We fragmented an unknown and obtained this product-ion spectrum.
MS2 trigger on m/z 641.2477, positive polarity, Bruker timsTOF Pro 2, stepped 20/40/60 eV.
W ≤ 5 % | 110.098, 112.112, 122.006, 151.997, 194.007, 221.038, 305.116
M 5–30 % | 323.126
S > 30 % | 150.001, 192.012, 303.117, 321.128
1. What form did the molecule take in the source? [2M+H]+
2. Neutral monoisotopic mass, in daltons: 320.1195
3. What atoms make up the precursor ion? C32H41N4O6S2+
4. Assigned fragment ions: 192.012 C9H6NO2S+; 150.001 C7H4NOS+; 112.112 C7H14N+
5. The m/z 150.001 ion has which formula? C7H4NOS+
6. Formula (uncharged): C16H20N2O3S
7. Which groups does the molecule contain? amide, alcohol, pyrrolidine, thiophene
8. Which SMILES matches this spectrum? c1ccc(-c2noc(C)c2C(=O)N2CCC(C(C)(C)O)C2)s1
